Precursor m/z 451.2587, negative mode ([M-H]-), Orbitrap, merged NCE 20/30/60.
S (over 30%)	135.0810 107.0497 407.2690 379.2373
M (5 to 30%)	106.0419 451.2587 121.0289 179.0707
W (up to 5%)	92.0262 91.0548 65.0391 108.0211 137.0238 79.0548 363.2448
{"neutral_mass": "452.2675", "precursor_ion": "C27H35N2O4-", "fragments": "407.2690 C26H35N2O2-; 379.2373 C24H31N2O2-; 179.0707 C10H11O3-; 135.0810 C9H11O-; 121.0289 C7H5O2-; 107.0497 C7H7O-; 106.0419 C7H6O-; 92.0262 C6H4O-", "neutral_losses": "CO2 (carbon dioxide) to 407.2690", "formula": "C27H36N2O4", "rdbe": "11", "class": "Piperidines / Phenylpiperidines", "np_class": "Terpenoids; Diterpenoids; Abietane diterpenoids", "groups": "carboxylic acid, amide, aniline nitrogen, benzene ring, piperidine", "smiles": "CCOc1cc(CC(=O)NC(CC(C)C)c2ccccc2N2CCCCC2)ccc1C(=O)O", "name": "Repaglinide", "reported_from": "Salvia regla"}
